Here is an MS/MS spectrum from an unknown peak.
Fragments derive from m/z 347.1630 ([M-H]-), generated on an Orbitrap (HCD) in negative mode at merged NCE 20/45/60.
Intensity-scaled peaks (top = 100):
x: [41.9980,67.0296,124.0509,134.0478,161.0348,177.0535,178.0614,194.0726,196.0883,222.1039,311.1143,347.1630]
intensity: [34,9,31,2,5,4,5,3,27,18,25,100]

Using [M-H]-, the arithmetic 347.1630 + 1.0073 gives 348.1703 Da for M.
29 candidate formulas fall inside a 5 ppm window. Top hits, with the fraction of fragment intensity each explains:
C19H20N6O +1.2 ppm, 85%
C11H21F5N6O +1.7 ppm, 85%
C16H21FN6O2 -2.1 ppm, 85%
C11H24N8O3S +3.1 ppm, 80%
C16H21FN6O2 and C19H20N6O tie on the fragments. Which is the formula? C16H21FN6O2 (-2.1 ppm, RDBE 9).
Peak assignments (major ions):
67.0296 C3H3N2-, loss of C13H17FN4O2
41.9980 CNO-, loss of C15H20FN5O; cyanate
Structural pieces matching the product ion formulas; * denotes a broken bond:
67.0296 *c1cn(*)cn1
Result: 5-fluoro-2-[4-(1-methyl-1H-imidazole-4-carbonyl)piperazin-1-yl]-6-(propan-2-yl)-3,4-dihydropyrimidin-4-one | C16H21FN6O2 | CC(C)c1nc(N2CCN(C(=O)c3cn(C)cn3)CC2)[nH]c(=O)c1F
Similar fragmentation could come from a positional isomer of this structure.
